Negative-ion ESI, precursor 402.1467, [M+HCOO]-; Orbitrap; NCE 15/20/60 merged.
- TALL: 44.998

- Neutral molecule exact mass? 357.1489
- Deduce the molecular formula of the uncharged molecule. C19H20FN3O3
- Identify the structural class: Quinoline carboxylic acids
- What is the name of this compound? Danofloxacin
- Structure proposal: CN1CC2CC1CN2c1cc2c(cc1F)c(=O)c(C(=O)O)cn2C1CC1
